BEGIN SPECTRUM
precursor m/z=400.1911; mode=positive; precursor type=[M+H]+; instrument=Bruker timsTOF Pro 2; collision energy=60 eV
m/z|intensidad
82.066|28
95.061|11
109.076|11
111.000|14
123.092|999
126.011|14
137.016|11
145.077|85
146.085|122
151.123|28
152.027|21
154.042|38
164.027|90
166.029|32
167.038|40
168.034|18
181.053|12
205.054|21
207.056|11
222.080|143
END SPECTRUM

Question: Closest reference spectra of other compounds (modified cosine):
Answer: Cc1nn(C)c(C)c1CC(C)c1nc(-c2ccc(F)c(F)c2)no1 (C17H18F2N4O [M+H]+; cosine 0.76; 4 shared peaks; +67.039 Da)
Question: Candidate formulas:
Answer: C15H28ClF2N5O3 (-2.6 ppm), C21H26ClN5O (+3.1 ppm), C16H23F6N5 (-4.9 ppm), C22H29N3S2 (+8.9 ppm); 87 CHNOPSFCl formulas within 10 ppm
Question: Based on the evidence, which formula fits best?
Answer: C21H26ClN5O
Question: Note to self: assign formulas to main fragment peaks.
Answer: 222.080 C11H13ClN3+; 146.085 C9H10N2+; 123.092 C7H11N2+
Question: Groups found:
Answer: amide, benzene ring, pyrazole, aryl chloride
Question: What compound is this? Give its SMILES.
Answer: Cc1nn(-c2ccc(Cl)cc2)c(NC(=O)C(C)Cc2c(C)nn(C)c2C)c1C
